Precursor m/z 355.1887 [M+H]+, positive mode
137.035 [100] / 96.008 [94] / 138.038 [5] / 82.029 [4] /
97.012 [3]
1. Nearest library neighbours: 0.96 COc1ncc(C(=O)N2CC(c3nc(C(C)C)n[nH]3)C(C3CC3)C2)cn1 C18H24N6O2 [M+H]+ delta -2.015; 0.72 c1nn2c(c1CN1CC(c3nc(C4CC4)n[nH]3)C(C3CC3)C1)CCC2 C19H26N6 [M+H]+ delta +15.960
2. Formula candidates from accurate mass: C18H22N6O2 (+2.8 ppm), C14H30N2O6S (-2.9 ppm), C18H30N2OS2 (+4.1 ppm); 51 CHNOPSFCl formulas within 10 ppm
3. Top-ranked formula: C18H22N6O2
4. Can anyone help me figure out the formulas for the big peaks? 137.035 C6H5N2O2+
5. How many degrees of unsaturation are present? 11
6. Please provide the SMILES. COc1ncc(C(=O)N2CC(c3nc(C4CC4)n[nH]3)C(C3CC3)C2)cn1
7. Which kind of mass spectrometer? Bruker timsTOF Pro 2
8. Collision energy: 60 eV
9. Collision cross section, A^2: 188.4
